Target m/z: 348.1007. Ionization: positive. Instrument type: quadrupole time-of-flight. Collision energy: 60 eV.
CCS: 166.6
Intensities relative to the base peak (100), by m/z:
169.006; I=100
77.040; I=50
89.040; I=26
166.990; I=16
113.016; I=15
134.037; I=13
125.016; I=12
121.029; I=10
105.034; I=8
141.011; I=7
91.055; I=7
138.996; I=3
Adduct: [M+H]+
Neutral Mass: 347.0924
Precursor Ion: C18H19ClNO4+
Diagnostic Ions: 125.016 = chlorobenzyl; 105.034 = benzoyl; 91.055 = benzyl/tropylium; 77.040 = phenyl
Formula: C18H18ClNO4
Smiles: CN(Cc1c(Cl)cccc1C(=O)O)CC1COc2ccccc2O1
